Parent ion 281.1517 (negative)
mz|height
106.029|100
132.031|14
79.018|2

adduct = [M-H]-
formula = C15H18N6
smiles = CC(C)c1cccc(Cn2cnc3c(N)nc(N)nc32)c1
instrument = Bruker timsTOF Pro 2
collision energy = 60 eV
ccs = 170.0
